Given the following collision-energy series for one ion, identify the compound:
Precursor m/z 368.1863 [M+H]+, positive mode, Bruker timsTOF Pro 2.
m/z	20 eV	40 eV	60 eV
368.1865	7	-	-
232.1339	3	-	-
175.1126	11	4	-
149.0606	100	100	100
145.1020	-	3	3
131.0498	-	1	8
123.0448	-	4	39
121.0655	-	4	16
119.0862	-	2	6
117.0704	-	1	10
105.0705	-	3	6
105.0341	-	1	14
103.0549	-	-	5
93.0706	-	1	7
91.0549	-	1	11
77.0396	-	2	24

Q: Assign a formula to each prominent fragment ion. 175.1126 C12H15O+, 149.0606 C9H9O2+, 123.0448 C7H7O2+, 121.0655 C8H9O+, 105.0341 C7H5O+, 91.0549 C7H7+, 77.0396 C6H5+
Determine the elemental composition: C22H25NO4
2D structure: Cc1ccc(C2(C(=O)NCc3ccc4c(c3)OCCO4)CCOCC2)cc1
Compound: N-[(2,3-dihydro-1,4-benzodioxin-6-yl)methyl]-4-(4-methylphenyl)oxane-4-carboxamide
